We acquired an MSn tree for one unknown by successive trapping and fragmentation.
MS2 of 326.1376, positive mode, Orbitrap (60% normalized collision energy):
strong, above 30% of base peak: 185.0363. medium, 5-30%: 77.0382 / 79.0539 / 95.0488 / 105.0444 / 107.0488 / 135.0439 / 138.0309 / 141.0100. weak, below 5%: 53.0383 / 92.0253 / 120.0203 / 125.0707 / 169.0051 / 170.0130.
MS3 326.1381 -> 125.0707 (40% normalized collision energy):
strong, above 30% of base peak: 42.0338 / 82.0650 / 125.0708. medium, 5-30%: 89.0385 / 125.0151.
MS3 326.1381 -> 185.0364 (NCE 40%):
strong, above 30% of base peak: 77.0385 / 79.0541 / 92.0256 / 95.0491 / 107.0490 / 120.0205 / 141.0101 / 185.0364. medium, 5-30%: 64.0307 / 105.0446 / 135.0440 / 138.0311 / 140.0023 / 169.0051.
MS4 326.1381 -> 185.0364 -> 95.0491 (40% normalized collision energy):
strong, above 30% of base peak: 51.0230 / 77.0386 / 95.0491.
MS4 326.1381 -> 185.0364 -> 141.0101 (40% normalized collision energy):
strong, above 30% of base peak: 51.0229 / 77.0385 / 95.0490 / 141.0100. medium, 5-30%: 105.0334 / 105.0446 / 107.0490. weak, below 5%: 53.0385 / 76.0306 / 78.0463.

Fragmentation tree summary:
C14H21ClN5O2+ -(C5H11N5)-> C9H10ClO2+ -(C2H4O)-> C7H6ClO+
ADDUCT: [M+H]+
FORMULA: C14H20ClN5O2
SMILES: CCCCn1nnnc1NCc1cc(Cl)c(OC)c(OC)c1
NAME: 1-butyl-N-(3-chloro-4,5-dimethoxybenzyl)-1H-tetrazol-5-amine
